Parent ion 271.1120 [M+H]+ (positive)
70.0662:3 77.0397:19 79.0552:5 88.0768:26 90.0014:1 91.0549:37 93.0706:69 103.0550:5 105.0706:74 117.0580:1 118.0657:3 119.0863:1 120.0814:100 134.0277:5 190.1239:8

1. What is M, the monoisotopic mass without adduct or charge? 270.1038
2. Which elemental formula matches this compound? C12H18N2O3S
3. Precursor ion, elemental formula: C12H19N2O3S+
4. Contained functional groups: primary amine, sulfonamide, benzene ring, morpholine
5. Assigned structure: NCc1ccccc1CS(=O)(=O)N1CCOCC1
6. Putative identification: 1-{2-[(morpholine-4-sulfonyl)methyl]phenyl}methanamine
7. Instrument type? Bruker timsTOF Pro 2
8. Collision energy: 40 eV
9. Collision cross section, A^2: 161.4
